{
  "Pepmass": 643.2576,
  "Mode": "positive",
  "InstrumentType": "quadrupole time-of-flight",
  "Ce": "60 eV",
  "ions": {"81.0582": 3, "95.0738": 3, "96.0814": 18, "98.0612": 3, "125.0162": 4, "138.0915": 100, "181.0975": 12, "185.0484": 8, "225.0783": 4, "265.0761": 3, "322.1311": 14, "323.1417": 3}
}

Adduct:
[2M+H]+
Provide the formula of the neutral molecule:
C16H20ClN3O2
Fragment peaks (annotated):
322.1311 C16H21ClN3O2+, 225.0783 C11H14ClN2O+, 185.0484 C8H10ClN2O+, 181.0975 C9H13N2O2+, 138.0915 C8H12NO+, 125.0162 C7H6Cl+, 98.0612 C5H8NO+, 96.0814 C6H10N+
Which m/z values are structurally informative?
125.0162 = chlorobenzyl
Structure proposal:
CCC(NC(=O)NCc1cccc(Cl)c1)c1c(C)noc1C
